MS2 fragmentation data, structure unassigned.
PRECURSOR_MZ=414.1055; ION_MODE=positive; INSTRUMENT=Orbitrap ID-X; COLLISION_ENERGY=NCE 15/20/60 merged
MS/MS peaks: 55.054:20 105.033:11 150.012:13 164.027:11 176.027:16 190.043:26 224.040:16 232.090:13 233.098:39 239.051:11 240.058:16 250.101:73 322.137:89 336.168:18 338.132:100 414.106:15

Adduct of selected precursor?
[M+H]+
Identify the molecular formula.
C19H19N5O2S2
Substructures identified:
aniline nitrogen; benzene ring; thiophene; pyrimidine
SMILES:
n12nnc(S(=O)(=O)c3ccccc3)c1nc(N1CCCCCC1)c1sccc12
